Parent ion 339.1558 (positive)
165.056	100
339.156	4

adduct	[M+H]+
candidate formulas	C16H22N2O6 (+2.2 ppm), C11H23ClN6O4 (+4.7 ppm), C16H31ClOS2 (-5.8 ppm); 51 CHNOPSFCl formulas within 10 ppm
formula	C16H22N2O6
fragments	165.056 C9H9O3+
rdbe	7
smiles	COc1ccc(C(=O)N2CC(O)C(N(C)CC(=O)O)C2)c(OC)c1
name	2-{[(4R)-1-(2,4-dimethoxybenzoyl)-4-hydroxypyrrolidin-3-yl](methyl)amino}acetic acid
instrument	Bruker timsTOF Pro 2
collision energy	20 eV
ccs	177.4
